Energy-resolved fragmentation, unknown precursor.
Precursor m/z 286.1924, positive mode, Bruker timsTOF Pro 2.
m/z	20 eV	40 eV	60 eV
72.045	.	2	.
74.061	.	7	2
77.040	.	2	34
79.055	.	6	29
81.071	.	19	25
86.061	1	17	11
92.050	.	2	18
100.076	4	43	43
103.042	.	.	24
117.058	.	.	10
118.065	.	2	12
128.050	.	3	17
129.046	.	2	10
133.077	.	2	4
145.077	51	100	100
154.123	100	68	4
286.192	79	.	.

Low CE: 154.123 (C9H16NO+) most intense. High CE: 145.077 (C9H9N2+) most intense.
ADDUCT	[M+H]+
FRAGMENTS	154.123 C9H16NO+; 145.077 C9H9N2+; 128.050 C9H6N+; 100.076 C5H10NO+; 92.050 C6H6N+; 86.061 C4H8NO+; 81.071 C6H9+; 79.055 C6H7+
FORMULA	C17H23N3O
SMILES	Cn1c(CN2CCOCC2C2CCC2)nc2ccccc21
